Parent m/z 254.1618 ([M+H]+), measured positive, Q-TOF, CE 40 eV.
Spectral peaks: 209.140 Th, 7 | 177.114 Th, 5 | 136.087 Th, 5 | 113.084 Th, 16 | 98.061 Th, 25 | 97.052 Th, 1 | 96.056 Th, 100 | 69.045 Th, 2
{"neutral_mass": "253.1539", "precursor_ion": "C11H20N5O2+", "fragments": "209.140 C10H17N4O+, 177.114 C9H13N4+, 113.084 C4H9N4+, 98.061 C5H8NO+, 96.056 C4H6N3+", "neutral_losses": "CH3NO (formamide (or NH3 + CO)) to 209.140", "formula": "C11H19N5O2", "rdbe": "5", "groups": "amide; methoxy; tertiary amine; pyrrolidine", "smiles": "COCC1(C(N)=O)CCCN1Cc1cnn(C)n1", "name": "2-(methoxymethyl)-1-[(2-methyl-2H-1,2,3-triazol-4-yl)methyl]pyrrolidine-2-carboxamide"}
